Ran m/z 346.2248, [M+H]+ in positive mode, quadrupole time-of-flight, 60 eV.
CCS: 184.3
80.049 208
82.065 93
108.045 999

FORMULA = C18H27N5O2
FRAGMENTS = 108.045 C6H6NO+; 82.065 C5H8N+; 80.049 C5H6N+
SMILES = CN(C)Cc1nc(C2(NC(=O)c3cccn3C)CCCCCC2)no1
